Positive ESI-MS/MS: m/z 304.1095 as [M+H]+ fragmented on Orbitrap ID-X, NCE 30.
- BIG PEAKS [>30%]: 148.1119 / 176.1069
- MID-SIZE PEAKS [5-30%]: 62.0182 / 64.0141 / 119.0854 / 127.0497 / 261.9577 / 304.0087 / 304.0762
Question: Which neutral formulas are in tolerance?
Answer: C17H18ClNO2 (-1.3 ppm), C13H16F3N3S (+1.7 ppm), C9H20Cl2FN5O (-2.2 ppm); 22 CHNOPSFCl formulas within 5 ppm
Question: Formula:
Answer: C17H18ClNO2
